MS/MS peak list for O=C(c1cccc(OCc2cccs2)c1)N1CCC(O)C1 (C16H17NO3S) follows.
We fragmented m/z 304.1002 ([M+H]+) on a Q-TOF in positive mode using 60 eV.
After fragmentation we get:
- HIGH [>30%]: 97.0109 [C5H5S+]
- MID [5-30%]: 92.0259 [C6H4O+] / 121.0287 [C7H5O2+] / 120.0208 [C7H4O2+] / 99.0067
- LOW [<5%]: 68.9798
CCS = 170.2
